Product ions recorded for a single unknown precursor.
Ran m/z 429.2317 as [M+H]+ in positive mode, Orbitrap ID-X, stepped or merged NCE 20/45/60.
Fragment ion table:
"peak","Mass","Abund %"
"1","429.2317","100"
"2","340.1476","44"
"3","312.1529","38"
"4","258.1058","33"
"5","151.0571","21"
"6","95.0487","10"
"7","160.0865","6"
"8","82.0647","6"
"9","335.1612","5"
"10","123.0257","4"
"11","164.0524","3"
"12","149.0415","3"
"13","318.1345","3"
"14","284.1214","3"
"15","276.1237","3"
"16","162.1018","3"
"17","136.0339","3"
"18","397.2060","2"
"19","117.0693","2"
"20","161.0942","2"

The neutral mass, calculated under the [M+H]+ assumption, is 429.2317 - 1.0073 = 428.2244 Da.
Formula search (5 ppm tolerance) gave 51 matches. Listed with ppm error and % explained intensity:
C15H28N10O5 0.0 ppm, 92%
C23H32N4O2S -0.4 ppm, 98%
C20H33FN4O3S -3.1 ppm, 96%
C16H29FN10OS +3.2 ppm, 96%
Equal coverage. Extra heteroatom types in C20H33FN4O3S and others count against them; C23H32N4O2S stands (-0.4 ppm, RDBE 10).
Breaking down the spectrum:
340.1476 C19H22N3OS+, loss of C4H11NO
312.1529 C18H22N3S+, loss of C5H11NO2
258.1058 C14H16N3S+, loss of C9H17NO2
160.0865 C9H10N3+, loss of C14H23NO2S
151.0571 C9H11S+, loss of C14H22N4O2
149.0415 C9H9S+, loss of C14H24N4O2
95.0487 C6H7O+, loss of C17H26N4OS
82.0647 C5H8N+, loss of C18H25N3O2S
Structure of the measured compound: N-(3-METHOXYPROPYL)-1-(6-{[4-(PROPAN-2-YL)PHENYL]SULFANYL}PYRIDAZIN-3-YL)PIPERIDINE-4-CARBOXAMIDE, C23H32N4O2S, CC(C)c1ccc(Sc2ccc(N3CCC(C(=O)NCCCOC)CC3)nn2)cc1.
